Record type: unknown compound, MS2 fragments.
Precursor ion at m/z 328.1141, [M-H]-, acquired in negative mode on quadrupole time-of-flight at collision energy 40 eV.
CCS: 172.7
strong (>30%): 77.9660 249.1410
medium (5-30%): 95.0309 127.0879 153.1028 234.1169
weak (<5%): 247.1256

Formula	C14H20FN3O3S
Name	N-[1-(3-fluorophenyl)ethyl]-1-sulfamoylpiperidine-4-carboxamide
Smiles	CC(NC(=O)C1CCN(S(N)(=O)=O)CC1)c1cccc(F)c1
